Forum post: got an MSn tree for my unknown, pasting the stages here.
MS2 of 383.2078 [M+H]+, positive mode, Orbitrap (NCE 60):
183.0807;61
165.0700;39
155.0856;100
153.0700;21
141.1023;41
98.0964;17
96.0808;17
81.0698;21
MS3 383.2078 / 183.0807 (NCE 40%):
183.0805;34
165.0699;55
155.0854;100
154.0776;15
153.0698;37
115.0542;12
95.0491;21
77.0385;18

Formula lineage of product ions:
C21H27N4O3+, minus C8H16N4O2 gives C13H11O+
1. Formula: C21H26N4O3
2. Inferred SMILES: NC(=O)NCC1CCCN(C(=O)NCc2ccccc2Oc2ccccc2)C1
